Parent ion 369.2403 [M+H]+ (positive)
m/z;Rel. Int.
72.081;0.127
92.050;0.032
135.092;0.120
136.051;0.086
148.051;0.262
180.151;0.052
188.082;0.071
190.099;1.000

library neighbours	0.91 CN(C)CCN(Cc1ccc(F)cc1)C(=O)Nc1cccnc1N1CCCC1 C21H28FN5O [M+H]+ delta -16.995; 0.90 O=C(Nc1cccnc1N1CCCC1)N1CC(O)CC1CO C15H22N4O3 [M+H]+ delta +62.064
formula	C20H28N6O
rdbe	10
groups	tertiary amine; urea; pyridine; pyrrolidine
smiles	CN(C)CCN(Cc1cccnc1)C(=O)Nc1cccnc1N1CCCC1
instrument	Bruker timsTOF Pro 2
collision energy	40 eV
ccs	187.4
